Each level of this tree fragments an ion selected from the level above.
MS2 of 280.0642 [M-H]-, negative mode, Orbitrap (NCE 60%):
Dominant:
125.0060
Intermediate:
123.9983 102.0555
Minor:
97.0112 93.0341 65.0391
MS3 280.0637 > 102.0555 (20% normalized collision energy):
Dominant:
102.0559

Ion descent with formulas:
C13H14NO4S- -(C9H6O2S)-> C4H8NO2-
Molecular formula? C13H15NO4S
Proposed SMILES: C1(C(=O)NC(C)(C)C(=O)O)CSc2ccccc2O1
